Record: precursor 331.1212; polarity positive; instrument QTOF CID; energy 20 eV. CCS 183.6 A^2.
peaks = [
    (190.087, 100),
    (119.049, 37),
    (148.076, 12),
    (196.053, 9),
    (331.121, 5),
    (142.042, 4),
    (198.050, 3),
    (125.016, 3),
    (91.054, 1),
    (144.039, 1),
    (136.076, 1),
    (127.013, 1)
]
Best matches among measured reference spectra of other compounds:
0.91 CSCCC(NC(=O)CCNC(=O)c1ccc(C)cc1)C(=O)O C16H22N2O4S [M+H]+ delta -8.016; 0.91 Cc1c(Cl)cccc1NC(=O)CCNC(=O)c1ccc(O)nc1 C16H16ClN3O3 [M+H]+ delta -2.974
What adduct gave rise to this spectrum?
[M+H]+
Monoisotopic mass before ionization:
330.1135
What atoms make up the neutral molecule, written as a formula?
C18H19ClN2O2
functional_groups:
amide, benzene ring, aryl chloride
Propose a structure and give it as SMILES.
Cc1cccc(C(=O)NCCC(=O)NCc2ccccc2Cl)c1
